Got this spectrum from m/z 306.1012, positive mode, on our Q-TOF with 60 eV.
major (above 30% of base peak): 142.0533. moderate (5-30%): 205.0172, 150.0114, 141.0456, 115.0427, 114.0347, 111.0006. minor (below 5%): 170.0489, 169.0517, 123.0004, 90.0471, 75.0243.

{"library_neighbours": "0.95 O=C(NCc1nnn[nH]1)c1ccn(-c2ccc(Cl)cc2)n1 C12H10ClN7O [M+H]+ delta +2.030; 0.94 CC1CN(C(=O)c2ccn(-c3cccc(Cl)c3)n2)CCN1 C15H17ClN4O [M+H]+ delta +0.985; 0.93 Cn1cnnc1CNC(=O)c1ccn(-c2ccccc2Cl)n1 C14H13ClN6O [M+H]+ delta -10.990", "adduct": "[M+H]+", "formula": "C15H16ClN3O2", "fragments": "205.0172 C10H6ClN2O+; 142.0533 C9H6N2+; 141.0456 C9H5N2+; 111.0006 C6H4Cl+; 75.0243 C6H3+", "name": "1-(4-chlorophenyl)-N-[1-(methoxymethyl)cyclopropyl]-1H-pyrazole-3-carboxamide", "smiles": "COCC1(NC(=O)c2ccn(-c3ccc(Cl)cc3)n2)CC1"}
